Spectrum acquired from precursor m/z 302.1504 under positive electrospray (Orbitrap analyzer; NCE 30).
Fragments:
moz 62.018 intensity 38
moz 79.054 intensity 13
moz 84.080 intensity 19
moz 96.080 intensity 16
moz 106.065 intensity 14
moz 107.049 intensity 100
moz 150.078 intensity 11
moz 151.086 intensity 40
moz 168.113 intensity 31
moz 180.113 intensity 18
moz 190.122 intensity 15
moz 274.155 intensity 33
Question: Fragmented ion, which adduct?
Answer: [M+H]+
Question: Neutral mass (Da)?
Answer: 301.1426
Question: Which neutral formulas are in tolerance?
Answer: C16H19N3O3 (+1.6 ppm), C13H23ClF3NO (+3.6 ppm), C8H23N5O5S (+3.8 ppm), C12H23F3NO2P (+4.2 ppm); 15 CHNOPSFCl formulas within 5 ppm
Question: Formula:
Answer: C16H19N3O3
Question: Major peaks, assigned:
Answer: 274.155 C15H20N3O2+; 151.086 C8H11N2O+; 107.049 C7H7O+
Question: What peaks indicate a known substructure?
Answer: 84.080 = tetrahydropyridinium (piperidine type)
Question: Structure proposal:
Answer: Nc1cc(C2CCN(C(=O)COc3ccccc3)CC2)no1
Question: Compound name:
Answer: 1-[4-(5-AMINO-1,2-OXAZOL-3-YL)PIPERIDIN-1-YL]-2-PHENOXYETHAN-1-ONE
